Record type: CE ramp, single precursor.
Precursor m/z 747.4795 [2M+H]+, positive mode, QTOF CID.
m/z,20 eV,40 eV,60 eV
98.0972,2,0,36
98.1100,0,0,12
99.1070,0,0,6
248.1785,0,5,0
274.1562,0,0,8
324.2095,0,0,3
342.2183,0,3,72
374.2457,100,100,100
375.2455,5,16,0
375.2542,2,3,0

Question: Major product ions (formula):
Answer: 374.2457 C21H32N3O3+, 342.2183 C20H28N3O2+, 98.0972 C6H12N+
Question: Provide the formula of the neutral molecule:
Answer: C21H31N3O3
Question: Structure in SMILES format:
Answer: COC1(CC(=O)Nc2ccc(C)c(NC(=O)CN3CCCCC3)c2)CCC1
Question: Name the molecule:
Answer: 2-(1-methoxycyclobutyl)-N-{4-methyl-3-[2-(piperidin-1-yl)acetamido]phenyl}acetamide
